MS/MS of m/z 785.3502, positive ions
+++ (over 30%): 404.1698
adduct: [2M+Na]+
neutral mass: 381.1801
formula: C20H23N5O3
precursor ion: C40H46N10NaO6+
instrument: Bruker timsTOF Pro 2
collision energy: stepped 20/40/60 eV
ccs: 259.6
